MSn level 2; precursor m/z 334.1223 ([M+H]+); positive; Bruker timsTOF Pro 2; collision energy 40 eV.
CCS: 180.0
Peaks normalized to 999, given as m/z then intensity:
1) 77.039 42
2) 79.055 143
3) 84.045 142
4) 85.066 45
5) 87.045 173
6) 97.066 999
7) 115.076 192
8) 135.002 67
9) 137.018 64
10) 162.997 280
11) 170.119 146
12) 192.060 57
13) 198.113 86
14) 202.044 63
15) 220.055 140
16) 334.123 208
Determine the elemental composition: C16H19N3O3S
Proposed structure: CC1CN(C(=O)c2nc3cccnc3s2)CC2(CCCOC2)O1
